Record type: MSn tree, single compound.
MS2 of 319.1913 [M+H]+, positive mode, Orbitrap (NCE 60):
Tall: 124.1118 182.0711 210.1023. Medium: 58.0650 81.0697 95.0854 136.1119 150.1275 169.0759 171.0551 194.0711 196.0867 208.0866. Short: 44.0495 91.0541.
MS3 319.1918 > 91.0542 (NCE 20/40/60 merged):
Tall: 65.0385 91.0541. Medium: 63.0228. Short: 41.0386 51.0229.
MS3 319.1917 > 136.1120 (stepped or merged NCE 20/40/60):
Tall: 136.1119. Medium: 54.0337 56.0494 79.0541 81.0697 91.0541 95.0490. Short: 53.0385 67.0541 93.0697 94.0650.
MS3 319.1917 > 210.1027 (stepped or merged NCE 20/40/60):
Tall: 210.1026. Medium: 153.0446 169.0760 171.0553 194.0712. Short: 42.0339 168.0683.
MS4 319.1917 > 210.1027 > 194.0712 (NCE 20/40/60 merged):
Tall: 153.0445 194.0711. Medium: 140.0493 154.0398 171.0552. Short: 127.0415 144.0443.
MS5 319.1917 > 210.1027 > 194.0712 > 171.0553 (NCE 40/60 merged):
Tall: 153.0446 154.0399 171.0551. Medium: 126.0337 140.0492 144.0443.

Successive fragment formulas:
C20H23N4+ -(C13H16N4)-> C7H7+
C20H23N4+ -(C11H9N3)-> C9H14N+
C20H23N4+ -(C7H11N)-> C13H12N3+ -(CH4)-> C12H8N3+
formula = C20H22N4
smiles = N#Cc1cc(N2CC(N3CC4CCCC4C3)C2)nc2ccccc12
